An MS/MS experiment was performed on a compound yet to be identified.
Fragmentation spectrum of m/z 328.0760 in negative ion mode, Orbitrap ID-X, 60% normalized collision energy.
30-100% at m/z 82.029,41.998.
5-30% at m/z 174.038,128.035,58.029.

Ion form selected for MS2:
[M-H]-
Neutral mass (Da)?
329.0834
Determine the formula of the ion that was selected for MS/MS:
C16H14N3O3S-
What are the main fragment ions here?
174.038 C10H8NS-; 82.029 C4H4NO-; 58.029 C2H4NO-; 41.998 CNO-
Assign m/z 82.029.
C4H4NO-
Going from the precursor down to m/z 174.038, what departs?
C6H6N2O3
Diagnostic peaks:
41.998 = cyanate
Best-fit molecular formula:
C16H15N3O3S
In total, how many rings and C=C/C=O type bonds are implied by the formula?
11
Functional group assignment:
amide, imide, benzene ring, thiazole
Write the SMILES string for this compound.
Cc1csc(-c2cccc(C(=O)NC3CCC(=O)NC3=O)c2)n1
